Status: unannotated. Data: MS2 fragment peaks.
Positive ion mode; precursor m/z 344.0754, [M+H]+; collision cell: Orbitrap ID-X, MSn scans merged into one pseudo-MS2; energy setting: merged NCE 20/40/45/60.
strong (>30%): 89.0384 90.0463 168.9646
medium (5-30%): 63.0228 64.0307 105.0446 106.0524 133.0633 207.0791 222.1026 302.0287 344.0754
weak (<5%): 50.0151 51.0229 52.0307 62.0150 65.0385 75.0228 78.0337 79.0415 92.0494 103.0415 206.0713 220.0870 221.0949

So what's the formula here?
C17H18BrN3
Which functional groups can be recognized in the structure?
benzene ring, imidazole, aryl bromide
Assigned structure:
CC(C)n1c(NCc2ccc(Br)cc2)nc2ccccc21
Compound:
N-[(4-BROMOPHENYL)METHYL]-1-(PROPAN-2-YL)-1H-1,3-BENZODIAZOL-2-AMINE
